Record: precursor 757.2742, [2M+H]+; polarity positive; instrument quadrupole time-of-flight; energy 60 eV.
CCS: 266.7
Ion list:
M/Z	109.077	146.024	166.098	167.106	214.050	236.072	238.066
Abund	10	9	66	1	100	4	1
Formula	C20H18N4O4
Fragments	214.050 C12H8NO3+, 166.098 C8H12N3O+, 109.077 C6H9N2+
Smiles	CNC(=O)Nc1ccc(NC(=O)c2ccccc2NC(=O)c2ccco2)cc1
